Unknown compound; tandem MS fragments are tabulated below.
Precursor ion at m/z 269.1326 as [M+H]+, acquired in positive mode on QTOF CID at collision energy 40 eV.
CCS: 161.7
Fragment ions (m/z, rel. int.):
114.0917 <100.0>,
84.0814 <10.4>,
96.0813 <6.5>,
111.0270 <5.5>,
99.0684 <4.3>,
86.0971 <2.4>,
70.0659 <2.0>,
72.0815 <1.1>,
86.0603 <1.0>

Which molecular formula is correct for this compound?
C13H20N2O2S
Proposed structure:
CC1CN(CC(=O)NCCc2cccs2)CCO1
